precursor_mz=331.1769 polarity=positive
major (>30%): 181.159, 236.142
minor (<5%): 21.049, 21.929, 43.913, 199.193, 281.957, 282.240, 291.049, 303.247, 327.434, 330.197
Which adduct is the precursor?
[M+H]+
Best-fit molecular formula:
C17H22N4O3
Write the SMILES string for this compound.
CCn1cc(C(=O)N2CC(OC)CC2COc2cccnc2)cn1
Instrument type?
Bruker timsTOF Pro 2
Collision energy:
20 eV
Collision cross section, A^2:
255.7
